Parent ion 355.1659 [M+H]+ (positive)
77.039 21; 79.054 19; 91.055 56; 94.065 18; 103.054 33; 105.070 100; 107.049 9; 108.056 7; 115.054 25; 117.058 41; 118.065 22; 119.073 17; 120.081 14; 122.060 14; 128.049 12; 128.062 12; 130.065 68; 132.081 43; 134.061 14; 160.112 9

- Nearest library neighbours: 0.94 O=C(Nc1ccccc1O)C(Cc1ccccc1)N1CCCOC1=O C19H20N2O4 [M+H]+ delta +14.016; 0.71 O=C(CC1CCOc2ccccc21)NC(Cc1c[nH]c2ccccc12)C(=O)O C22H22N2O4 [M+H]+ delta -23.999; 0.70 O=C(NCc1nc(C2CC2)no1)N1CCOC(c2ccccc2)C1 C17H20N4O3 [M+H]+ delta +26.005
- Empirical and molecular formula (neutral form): C20H22N2O4
- Characteristic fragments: 91.055 = benzyl/tropylium; 77.039 = phenyl
- Index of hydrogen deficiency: 11
- Name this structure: N-(2-hydroxy-5-methylphenyl)-2-(2-oxo-1,3-oxazinan-3-yl)-3-phenylpropanamide
- Which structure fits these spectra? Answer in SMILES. Cc1ccc(O)c(NC(=O)C(Cc2ccccc2)N2CCCOC2=O)c1
- MS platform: Bruker timsTOF Pro 2
- Which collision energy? 60 eV
- Collision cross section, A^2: 182.2
